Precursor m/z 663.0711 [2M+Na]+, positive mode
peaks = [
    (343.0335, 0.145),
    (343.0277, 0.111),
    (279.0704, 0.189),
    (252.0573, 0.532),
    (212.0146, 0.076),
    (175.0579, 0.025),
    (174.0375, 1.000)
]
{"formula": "C13H12N4O2S2", "fragments": "174.0375 C10H8NS+", "smiles": "Cn1cnnc1S(=O)(=O)Cc1csc(-c2ccccc2)n1", "instrument": "Bruker timsTOF Pro 2", "collision_energy": "60 eV", "ccs": "232.5"}
